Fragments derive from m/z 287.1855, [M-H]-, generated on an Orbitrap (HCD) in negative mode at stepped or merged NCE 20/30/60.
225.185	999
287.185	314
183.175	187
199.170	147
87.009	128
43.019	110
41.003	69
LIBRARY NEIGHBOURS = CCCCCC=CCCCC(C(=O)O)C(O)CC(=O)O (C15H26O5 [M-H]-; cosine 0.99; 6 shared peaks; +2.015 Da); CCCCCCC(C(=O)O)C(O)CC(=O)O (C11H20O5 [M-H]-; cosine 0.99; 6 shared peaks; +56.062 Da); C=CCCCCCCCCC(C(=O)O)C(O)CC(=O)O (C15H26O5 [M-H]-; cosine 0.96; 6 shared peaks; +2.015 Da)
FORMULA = C15H28O5
CLASS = Fatty Acyls / Fatty acids and conjugates
GROUPS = carboxylic acid, alcohol, long alkyl chain
SMILES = CCCCCCCCCCC(C(=O)O)C(O)CC(=O)O
